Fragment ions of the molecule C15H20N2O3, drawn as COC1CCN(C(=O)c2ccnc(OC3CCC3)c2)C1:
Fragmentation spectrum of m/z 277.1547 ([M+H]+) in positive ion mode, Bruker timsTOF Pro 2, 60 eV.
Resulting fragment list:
66.0344 39 C4H4N+
67.0182 15 C4H3O+
68.0499 13 C4H6N+
70.0289 15 C3H4NO+
70.0652 11 C4H8N+
76.0185 23 C5H2N+
78.0341 38 C5H4N+
94.0289 100 C5H4NO+
95.0366 94 C5H5NO+
100.0396 65 C4H6NO2+
106.0290 15 C6H4NO+
122.0240 40 C6H4NO2+
Collision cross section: 169.8
